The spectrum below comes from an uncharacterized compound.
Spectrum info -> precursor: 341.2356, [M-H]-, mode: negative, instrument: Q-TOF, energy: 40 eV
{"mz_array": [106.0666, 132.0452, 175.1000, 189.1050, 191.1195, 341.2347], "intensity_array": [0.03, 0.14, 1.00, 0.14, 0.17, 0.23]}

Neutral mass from [M-H]-: 341.2356 + 1.0073 = 342.2429 Da.
10 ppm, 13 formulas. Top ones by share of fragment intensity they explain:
C18H35N2O2P -2.2 ppm, 91%
C20H30N4O +2.7 ppm, 100%
C19H35ClN2O -2.7 ppm, 79%
C19H34O5 +6.6 ppm, 67%
C13H27FN10 +7.2 ppm, 90%
The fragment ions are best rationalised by C20H30N4O (delta +2.7 ppm, RDBE 8).
Annotated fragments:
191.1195 C11H15N2O-, loss of C9H14N2
189.1050 C11H13N2O-, loss of C9H16N2
132.0452 C8H6NO-, loss of C12H23N3
These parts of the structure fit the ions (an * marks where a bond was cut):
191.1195 *NCc1ccc(NC(=O)C(C)C)cc1
189.1050 *NCc1ccc(NC(=O)C(C)C)cc1
132.0452 *Cc1ccc(NC(*)=O)cc1
Candidate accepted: CC(C)n1ncc(C(C)NCc2ccc(NC(=O)C(C)C)cc2)c1C, C20H30N4O.
